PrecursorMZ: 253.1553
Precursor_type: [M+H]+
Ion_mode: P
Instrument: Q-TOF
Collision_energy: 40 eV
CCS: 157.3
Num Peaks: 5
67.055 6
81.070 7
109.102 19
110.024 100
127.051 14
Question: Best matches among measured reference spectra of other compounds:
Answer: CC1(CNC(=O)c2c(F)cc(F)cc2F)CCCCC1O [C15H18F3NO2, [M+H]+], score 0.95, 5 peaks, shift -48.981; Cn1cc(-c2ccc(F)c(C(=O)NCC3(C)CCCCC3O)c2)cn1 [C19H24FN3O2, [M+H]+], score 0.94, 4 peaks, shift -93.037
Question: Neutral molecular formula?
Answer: C13H20N2O3
Question: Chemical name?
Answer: N-[1-(hydroxymethyl)-2,2-dimethylcyclopentyl]-4-methyl-1,2-oxazole-3-carboxamide
Question: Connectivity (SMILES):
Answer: Cc1conc1C(=O)NC1(CO)CCCC1(C)C
